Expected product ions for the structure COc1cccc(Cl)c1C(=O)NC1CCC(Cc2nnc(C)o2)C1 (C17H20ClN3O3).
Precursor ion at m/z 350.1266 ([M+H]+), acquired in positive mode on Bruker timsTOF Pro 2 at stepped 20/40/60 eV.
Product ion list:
moz = np.array([111.0003, 125.9874, 153.9824, 165.1032, 169.0061, 225.0430, 350.1270])
ab = np.array([4, 12, 10, 5, 100, 2, 14])
CCS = 174.8
